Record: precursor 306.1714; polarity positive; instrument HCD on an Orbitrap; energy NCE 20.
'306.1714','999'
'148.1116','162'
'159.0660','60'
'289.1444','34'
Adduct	[M+H]+
Formula	C18H19N5
Fragments	289.1444 C18H17N4+; 159.0660 C8H7N4+
Rdbe	12
Smiles	CC(C)c1ccc(C2N=C(N)Nc3nc4ccccc4n32)cc1
